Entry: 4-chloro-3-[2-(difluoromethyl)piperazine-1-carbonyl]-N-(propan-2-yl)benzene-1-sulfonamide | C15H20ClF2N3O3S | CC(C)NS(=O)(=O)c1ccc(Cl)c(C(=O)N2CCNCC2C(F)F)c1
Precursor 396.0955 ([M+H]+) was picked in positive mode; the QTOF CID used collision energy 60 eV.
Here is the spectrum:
98.9999	26
108.9842	44
110.9998	38
126.9947	20
137.9869	15
138.9947	100
154.9898	20
217.9679	44
CCS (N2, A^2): 197.9
